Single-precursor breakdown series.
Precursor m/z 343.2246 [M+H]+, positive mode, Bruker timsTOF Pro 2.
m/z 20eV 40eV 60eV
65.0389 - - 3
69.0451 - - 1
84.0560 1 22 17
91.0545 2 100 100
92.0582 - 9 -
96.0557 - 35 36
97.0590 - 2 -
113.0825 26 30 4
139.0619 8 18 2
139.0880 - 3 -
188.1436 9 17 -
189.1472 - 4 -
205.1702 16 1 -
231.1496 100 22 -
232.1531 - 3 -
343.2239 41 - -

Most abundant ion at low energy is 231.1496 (C14H19N2O+); at high energy it is 91.0545 (C7H7+).
{"formula": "C18H26N6O", "smiles": "Cn1ncnc1CNC(=O)NC1CCN(Cc2ccccc2)CC1C"}
